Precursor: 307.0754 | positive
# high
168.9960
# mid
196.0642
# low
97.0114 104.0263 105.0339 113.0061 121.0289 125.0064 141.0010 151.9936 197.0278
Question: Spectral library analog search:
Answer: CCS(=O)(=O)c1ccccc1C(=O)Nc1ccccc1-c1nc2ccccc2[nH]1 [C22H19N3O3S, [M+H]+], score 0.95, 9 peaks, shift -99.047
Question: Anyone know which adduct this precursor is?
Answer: [M+H]+
Question: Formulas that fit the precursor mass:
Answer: C14H14N2O4S (+2.3 ppm), C10H21F2O2PS2 (-2.4 ppm), C12H16F2N2OS2 (+3.0 ppm), C10H14N2O9 (-5.9 ppm), C12H17ClFN2O2P (-6.2 ppm); 70 CHNOPSFCl formulas within 10 ppm
Question: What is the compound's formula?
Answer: C14H14N2O4S
Question: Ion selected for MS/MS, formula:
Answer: C14H15N2O4S+
Question: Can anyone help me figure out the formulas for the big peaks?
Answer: 197.0278 C9H9O3S+, 168.9960 C7H5O3S+, 141.0010 C6H5O2S+, 104.0263 C7H4O+, 97.0114 C5H5S+
Question: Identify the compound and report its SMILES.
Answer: CCS(=O)(=O)c1ccccc1C(=O)Nc1cnccc1O
Question: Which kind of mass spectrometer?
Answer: Bruker timsTOF Pro 2
Question: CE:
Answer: 40 eV
Question: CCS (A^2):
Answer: 163.8
